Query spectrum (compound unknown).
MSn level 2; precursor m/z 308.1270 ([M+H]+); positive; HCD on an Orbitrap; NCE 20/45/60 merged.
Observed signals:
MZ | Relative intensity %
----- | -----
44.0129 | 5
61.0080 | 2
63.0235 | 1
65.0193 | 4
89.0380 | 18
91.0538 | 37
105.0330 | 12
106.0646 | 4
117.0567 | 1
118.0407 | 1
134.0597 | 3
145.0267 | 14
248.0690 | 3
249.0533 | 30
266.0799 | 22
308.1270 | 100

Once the [M+H]+ adduct is accounted for, M = 308.1270 - 1.0073 = 307.1197 Da.
Taking C14H17F4NO2 from the 20 candidates at 5 ppm (+0.6 ppm error, RDBE 5).
Interpreting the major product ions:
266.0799 C11H12F4NO2+, loss of propene (C3H6)
249.0533 C11H9F4O2+, loss of C3H9N
145.0267 C4H5F4O+, loss of C10H13NO
106.0646 C7H8N+, loss of C7H10F4O2
105.0330 C7H5O+, loss of C7H13F4NO; benzoyl
91.0538 C7H7+, loss of C7H11F4NO2; benzyl/tropylium
89.0380 C7H5+, loss of C7H13F4NO2
65.0193 C2H3F2+, loss of C12H15F2NO2
44.0129 CH2NO+, loss of C13H16F4O
Substructure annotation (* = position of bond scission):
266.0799 *NC(=O)c1ccc(COCC(F)(F)C(F)F)cc1
249.0533 *C(=O)c1ccc(COCC(F)(F)C(F)F)cc1
145.0267 *COCC(F)(F)C(F)F
91.0538 *Cc1ccc(*)cc1
Answer: C14H17F4NO2, CC(C)NC(=O)c1ccc(COCC(F)(F)C(F)F)cc1
Other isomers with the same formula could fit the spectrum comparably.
